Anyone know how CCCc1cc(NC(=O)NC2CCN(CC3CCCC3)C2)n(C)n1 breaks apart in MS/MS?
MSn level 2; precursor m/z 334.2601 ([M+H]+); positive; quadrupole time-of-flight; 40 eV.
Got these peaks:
+++ (> 30 %)	140.1189; 166.0974; 195.1496
++ (5–30 %)	83.0860; 85.0416; 113.0716; 124.0508
+ (≤ 5 %)	70.0656; 98.0724; 150.1294; 169.1699; 196.1424
